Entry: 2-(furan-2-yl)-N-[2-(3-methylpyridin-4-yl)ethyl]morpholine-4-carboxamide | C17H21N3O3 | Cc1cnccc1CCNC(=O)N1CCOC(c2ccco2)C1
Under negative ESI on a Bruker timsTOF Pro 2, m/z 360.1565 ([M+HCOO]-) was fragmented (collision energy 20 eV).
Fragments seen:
{"x": [314.1516, 152.0713, 122.0603, 109.0292, 106.0663, 84.0443],
 "i": [100, 29, 4, 5, 18, 2]}
CCS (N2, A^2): 189.6
